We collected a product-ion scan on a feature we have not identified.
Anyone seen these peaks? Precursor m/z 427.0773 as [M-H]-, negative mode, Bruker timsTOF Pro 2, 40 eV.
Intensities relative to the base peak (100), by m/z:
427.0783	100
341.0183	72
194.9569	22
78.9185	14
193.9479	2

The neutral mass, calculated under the [M-H]- assumption, is 427.0773 + 1.0073 = 428.0846 Da.
The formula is C20H21BrN4O2 (-0.5 ppm, RDBE 12).
Working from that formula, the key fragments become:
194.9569 C7H4BrN2-, loss of C13H16N2O2
78.9185 Br-, loss of C20H20N4O2; bromide
Pieces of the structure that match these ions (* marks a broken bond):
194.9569 *c1cc(Br)cc2[nH]cnc12
It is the C20H21BrN4O2 compound drawn as c1ccc(CNC(=O)c2cc(Br)cc3[nH]cnc23)cc1CN1CCOCC1.
